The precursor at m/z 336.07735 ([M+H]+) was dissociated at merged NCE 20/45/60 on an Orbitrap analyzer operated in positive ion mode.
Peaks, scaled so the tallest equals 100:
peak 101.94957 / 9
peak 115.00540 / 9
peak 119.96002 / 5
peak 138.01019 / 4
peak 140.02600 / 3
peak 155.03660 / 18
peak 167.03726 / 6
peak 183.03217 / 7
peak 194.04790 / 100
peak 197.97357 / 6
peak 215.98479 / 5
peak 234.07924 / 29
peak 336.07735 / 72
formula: C15H15Cl2N5
groups: aniline nitrogen, nitrile, pyridine, pyrazole, aryl chloride
smiles: Cc1nc(N2CC(Cn3cc(Cl)cn3)C2)c(C#N)c(C)c1Cl
